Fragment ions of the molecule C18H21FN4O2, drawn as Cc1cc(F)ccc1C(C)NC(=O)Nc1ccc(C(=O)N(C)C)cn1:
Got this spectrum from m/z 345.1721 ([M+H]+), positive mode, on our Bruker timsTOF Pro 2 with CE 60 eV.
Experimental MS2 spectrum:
115.055 = 1.00; 91.055 = 0.55; 117.070 = 0.42; 137.077 = 0.41; 121.040 = 0.19; 109.045 = 0.17; 135.061 = 0.16; 123.056 = 0.11; 149.035 = 0.10; 147.020 = 0.10; 122.054 = 0.08; 106.029 = 0.07; 72.045 = 0.06; 93.045 = 0.05; 78.035 = 0.04; 111.061 = 0.03
CCS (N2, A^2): 187.0
